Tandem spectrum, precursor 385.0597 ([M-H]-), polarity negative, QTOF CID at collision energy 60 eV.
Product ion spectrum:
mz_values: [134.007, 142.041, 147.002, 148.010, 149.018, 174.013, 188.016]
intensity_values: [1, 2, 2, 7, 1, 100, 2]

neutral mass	386.0671
precursor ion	C18H14FN4OS2-
fragments	174.013 C8H4N3S-
formula	C18H15FN4OS2
rdbe	13
groups	amide, thioether, benzene ring, thiazole, aryl fluoride
smiles	c1cc(F)ccc1CNC(=O)C(C)Sc1nnc2sc3ccccc3n12
